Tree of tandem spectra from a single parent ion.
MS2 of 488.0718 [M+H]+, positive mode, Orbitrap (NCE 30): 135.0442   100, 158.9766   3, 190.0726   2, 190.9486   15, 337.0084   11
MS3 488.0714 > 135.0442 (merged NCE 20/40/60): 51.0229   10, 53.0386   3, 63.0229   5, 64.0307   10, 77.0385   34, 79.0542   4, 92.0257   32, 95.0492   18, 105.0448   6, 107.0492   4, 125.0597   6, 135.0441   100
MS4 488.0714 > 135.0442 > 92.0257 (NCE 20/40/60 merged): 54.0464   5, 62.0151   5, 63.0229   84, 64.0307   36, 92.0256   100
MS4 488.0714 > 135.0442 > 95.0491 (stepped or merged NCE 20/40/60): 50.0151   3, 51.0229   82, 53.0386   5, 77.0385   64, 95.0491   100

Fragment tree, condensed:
C22H20Cl2N5O2S+ -(C14H13Cl2N5S)-> C8H7O2+ -(C2H3O)-> C6H4O+
C22H20Cl2N5O2S+ -(C14H13Cl2N5S)-> C8H7O2+ -(C2O)-> C6H7O+
1. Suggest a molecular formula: C22H19Cl2N5O2S
2. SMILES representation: COc1ccc(C(=O)NCCc2nnc3ccc(SCc4ccc(Cl)cc4Cl)nn23)cc1
